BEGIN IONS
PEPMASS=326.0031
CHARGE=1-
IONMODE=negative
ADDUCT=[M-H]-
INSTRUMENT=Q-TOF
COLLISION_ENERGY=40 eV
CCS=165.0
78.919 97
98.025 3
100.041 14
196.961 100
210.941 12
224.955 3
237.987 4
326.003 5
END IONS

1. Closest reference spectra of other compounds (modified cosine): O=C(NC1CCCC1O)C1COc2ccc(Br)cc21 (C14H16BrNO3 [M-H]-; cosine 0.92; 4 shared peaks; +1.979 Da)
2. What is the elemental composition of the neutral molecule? C13H14BrNO4
3. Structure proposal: O=C(NC1COCC1O)C1COc2ccc(Br)cc21
4. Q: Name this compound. rac-5-bromo-N-[(3R,4S)-4-hydroxyoxolan-3-yl]-2,3-dihydro-1-benzofuran-3-carboxamide
